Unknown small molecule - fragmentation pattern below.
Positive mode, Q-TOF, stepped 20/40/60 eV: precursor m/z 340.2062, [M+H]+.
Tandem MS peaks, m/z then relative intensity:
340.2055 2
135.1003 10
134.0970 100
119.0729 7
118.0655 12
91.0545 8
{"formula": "C17H29N3O2S", "groups": "tertiary amine; aniline nitrogen; sulfonamide; benzene ring; piperidine", "name": "N-[2-(1-{[2-(dimethylamino)phenyl]methyl}piperidin-2-yl)ethyl]methanesulfonamide", "smiles": "N(CCC1CCCCN1Cc1ccccc1N(C)C)S(C)(=O)=O"}
